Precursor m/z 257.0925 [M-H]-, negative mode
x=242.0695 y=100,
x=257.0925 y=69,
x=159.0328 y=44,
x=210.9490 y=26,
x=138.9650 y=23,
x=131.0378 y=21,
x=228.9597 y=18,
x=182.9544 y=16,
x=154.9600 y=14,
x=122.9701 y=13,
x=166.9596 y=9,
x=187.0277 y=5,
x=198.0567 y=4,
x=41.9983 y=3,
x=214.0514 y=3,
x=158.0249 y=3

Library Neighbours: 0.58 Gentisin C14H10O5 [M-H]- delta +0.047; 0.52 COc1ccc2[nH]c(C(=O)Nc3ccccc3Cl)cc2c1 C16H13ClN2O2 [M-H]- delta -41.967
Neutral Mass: 258.1004
Formula: C14H14N2O3
Groups: amide; methoxy; benzene ring; pyridine
Smiles: COc1ccc2[nH]c(=O)c(C(=O)NC3CC3)cc2c1
Instrument: Orbitrap ID-X
Collision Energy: merged NCE 20/30/60
